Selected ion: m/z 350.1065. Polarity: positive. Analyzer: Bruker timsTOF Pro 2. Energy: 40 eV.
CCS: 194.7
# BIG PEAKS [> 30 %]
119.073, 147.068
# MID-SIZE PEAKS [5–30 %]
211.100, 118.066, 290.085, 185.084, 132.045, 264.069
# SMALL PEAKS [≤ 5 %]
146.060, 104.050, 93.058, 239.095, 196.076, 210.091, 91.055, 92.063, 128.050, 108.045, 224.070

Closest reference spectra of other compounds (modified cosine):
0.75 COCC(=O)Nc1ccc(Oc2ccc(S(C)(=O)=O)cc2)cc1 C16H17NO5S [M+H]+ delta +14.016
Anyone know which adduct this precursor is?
[M+H]+
Possible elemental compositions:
C14H21Cl2F4N (+1.4 ppm), C17H19NO5S (+2.4 ppm), C12H20ClN5O3S (+4.8 ppm), C17H20ClN3OS (-6.7 ppm); 86 CHNOPSFCl formulas within 10 ppm
What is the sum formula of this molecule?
C17H19NO5S
Exercise: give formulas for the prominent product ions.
147.068 C9H9NO+; 119.073 C8H9N+; 118.066 C8H8N+
What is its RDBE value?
9
Compound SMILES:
COC(C)C(=O)Nc1ccc(Oc2ccc(S(C)(=O)=O)cc2)cc1
